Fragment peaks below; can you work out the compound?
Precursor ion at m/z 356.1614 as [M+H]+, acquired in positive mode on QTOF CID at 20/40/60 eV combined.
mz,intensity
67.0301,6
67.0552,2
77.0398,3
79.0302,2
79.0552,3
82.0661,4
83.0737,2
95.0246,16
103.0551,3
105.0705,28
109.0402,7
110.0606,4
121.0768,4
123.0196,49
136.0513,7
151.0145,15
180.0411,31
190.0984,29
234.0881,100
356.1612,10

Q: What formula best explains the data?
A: C19H21N3O4
Q: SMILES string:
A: O=C(O)c1cnc(C(=O)N2CCC(OCCc3ccccc3)CC2)cn1
